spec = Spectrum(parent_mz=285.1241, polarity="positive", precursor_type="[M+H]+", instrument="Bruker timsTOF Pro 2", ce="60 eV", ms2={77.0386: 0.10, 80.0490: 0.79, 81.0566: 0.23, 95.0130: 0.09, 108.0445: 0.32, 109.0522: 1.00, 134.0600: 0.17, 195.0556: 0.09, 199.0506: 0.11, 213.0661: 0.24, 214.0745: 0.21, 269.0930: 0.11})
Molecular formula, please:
C16H16N2O3
SMILES:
O1CCN(C(=O)c2ccc(=O)n(C)c2)c2ccc(C)cc21
